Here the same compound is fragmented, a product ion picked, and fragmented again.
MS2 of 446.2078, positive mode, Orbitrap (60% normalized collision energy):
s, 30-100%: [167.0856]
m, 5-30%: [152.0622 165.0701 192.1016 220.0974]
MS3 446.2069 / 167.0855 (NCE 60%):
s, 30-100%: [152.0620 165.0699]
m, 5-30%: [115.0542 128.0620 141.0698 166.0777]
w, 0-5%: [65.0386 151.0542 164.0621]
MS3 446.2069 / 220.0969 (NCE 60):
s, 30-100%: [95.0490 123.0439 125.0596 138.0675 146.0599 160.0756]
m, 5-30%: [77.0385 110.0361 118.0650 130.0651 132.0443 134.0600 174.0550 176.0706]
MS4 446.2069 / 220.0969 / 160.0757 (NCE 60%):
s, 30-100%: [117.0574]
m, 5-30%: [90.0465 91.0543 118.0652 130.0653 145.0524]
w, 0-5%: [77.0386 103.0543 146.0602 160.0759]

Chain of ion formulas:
C26H28N3O4+, minus C13H17N3O4 gives C13H11+
C26H28N3O4+, minus C14H14N2O gives C12H14NO3+, minus C2H4O2 gives C10H10NO+
ADDUCT: [M+H]+
FORMULA: C26H27N3O4
SMILES: COc1ccc(N2CC(NC(=O)NC(c3ccccc3)c3ccccc3)CC2=O)cc1OC
